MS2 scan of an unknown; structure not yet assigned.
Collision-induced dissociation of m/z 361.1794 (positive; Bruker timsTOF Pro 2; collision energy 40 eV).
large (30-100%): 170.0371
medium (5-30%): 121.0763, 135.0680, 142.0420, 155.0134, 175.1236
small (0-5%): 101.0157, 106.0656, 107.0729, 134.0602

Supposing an [M+H]+ ion, M works out to 361.1794 - 1.0073 = 360.1721 Da.
Formula: C19H25ClN4O, +1.2 ppm, RDBE 9 (one of 68 candidates at 10 ppm).
Fragment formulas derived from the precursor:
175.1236 C11H15N2+, loss of C8H11ClN2O
170.0371 C8H9ClNO+, loss of C11H17N3
142.0420 C7H9ClN+, loss of C12H17N3O
121.0763 C7H9N2+, loss of C12H17ClN2O
107.0729 C7H9N+, loss of C12H17ClN3O
106.0656 C7H8N+, loss of C12H18ClN3O
Here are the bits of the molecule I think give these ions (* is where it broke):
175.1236 *C1CCN(Cc2ccccn2)CC1
170.0371 *C(C)c1cnc(OC)c(Cl)c1
142.0420 *c1ncc(C(*)C)cc1Cl
Candidate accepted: COc1ncc(C(C)NC2CCN(Cc3ccccn3)CC2)cc1Cl, C19H25ClN4O.
